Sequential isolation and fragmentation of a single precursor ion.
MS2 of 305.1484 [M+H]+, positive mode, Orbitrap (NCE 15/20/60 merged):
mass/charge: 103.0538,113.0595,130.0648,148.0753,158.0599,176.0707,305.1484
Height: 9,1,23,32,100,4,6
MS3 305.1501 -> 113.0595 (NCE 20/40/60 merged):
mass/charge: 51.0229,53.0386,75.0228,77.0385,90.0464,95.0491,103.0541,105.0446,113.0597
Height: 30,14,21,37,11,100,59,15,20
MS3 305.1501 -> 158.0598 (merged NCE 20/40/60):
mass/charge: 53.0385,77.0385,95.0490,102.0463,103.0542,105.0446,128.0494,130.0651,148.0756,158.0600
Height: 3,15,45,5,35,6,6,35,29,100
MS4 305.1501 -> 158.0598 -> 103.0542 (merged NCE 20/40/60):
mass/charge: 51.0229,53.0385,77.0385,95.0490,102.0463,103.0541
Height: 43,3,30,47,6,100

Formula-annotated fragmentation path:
C16H21N2O4+ -(C10H12N2O2)-> C6H9O2+
C16H21N2O4+ -(C6H13NO3)-> C10H8NO+ -(C2HNO)-> C8H7+
1. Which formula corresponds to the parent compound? C16H20N2O4
2. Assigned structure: COCC(C)(CC(=O)O)NC(=O)c1cccc2c1ccn2C
